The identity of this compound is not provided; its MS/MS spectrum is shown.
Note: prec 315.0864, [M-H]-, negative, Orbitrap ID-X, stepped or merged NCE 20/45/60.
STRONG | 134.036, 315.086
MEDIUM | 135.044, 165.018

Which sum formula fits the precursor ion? C17H15O6-. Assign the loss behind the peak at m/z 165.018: C9H10O2. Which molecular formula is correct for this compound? C17H16O6. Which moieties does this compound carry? ketone; phenol; methoxy; benzene ring. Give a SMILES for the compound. c1cc(OC)c(O)cc1C1CC(=O)c2c(O)cc(OC)cc2O1. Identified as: Persicogenin.
